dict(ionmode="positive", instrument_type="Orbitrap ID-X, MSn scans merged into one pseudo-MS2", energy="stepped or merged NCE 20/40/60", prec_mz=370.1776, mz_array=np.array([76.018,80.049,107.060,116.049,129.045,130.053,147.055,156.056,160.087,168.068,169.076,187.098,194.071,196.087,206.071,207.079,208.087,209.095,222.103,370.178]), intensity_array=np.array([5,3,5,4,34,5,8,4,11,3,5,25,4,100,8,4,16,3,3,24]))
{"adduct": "[M+H]+", "formula": "C21H19N7", "class": "Organoheterocyclic compounds > Diazanaphthalenes > Naphthyridines", "smiles": "Cc1ncc(C)n2nc(C3CC3c3nc4c5cccnc5ccn4c3C)nc12"}
